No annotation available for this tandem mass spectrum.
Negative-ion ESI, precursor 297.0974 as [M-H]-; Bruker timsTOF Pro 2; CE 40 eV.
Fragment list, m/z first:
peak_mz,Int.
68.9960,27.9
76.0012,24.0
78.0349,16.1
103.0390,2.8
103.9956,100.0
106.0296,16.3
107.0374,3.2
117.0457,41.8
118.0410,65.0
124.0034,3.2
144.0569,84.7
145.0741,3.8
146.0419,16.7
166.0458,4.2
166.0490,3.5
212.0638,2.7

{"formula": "C13H13F3N4O", "smiles": "N#Cc1cccnc1N1CCCC1C(=O)NCC(F)(F)F"}
